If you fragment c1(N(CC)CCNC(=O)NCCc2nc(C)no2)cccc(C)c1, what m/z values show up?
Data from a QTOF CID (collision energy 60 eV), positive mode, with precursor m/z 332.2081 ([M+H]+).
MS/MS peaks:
> 30 %: m/z 132.081 120.081 111.056 87.056
5–30 %: m/z 147.104 134.097 119.073 118.066 117.058 107.073 106.065 99.056 91.054
≤ 5 %: m/z 177.102 162.129 160.112 131.074 115.055 108.080 93.070
Collision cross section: 181.9
